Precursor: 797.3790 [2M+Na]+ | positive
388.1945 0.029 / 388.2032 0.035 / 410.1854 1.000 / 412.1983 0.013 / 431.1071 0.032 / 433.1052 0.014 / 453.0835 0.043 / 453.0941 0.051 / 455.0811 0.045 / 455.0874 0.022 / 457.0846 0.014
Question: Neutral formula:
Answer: C24H25N3O2
Question: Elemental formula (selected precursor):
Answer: C48H50N6NaO4+
Question: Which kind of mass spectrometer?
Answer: Bruker timsTOF Pro 2
Question: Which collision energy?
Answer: 20 eV
Question: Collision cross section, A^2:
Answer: 272.3
